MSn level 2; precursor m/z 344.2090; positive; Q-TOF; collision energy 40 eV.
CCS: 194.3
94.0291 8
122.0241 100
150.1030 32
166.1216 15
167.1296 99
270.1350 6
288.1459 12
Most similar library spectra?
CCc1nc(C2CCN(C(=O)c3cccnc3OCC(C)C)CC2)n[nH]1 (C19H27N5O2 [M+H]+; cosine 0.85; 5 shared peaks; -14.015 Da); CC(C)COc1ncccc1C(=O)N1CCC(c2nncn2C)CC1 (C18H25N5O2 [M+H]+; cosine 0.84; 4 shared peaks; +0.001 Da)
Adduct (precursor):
[M+H]+
Neutral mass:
343.2008
What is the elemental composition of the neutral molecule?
C18H25N5O2
Assign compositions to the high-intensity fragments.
167.1296 C8H15N4+; 150.1030 C8H12N3+; 122.0241 C6H4NO2+
Inferred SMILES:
Cc1cc(CNC(=O)c2ccc(OC(C)(C)C)nc2)nc(N(C)C)n1
